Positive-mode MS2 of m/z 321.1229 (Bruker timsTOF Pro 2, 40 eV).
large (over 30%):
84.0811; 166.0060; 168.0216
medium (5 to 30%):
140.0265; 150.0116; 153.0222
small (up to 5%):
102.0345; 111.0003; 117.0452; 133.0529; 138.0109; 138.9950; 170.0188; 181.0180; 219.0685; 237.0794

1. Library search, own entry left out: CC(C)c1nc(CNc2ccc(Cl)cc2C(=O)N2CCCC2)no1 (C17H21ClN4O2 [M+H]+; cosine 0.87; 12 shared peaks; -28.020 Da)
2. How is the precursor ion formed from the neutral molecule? [M+H]+
3. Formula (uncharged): C14H17ClN6O
4. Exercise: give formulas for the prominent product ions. 168.0216 C8H7ClNO+; 166.0060 C8H5ClNO+; 153.0222 C7H6ClN2+; 150.0116 C8H5ClN+; 140.0265 C7H7ClN+
5. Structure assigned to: 4-chloro-N-[(1-methyl-1H-1,2,3,4-tetrazol-5-yl)methyl]-2-(pyrrolidine-1-carbonyl)aniline
6. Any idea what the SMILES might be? Cn1nnnc1CNc1ccc(Cl)cc1C(=O)N1CCCC1
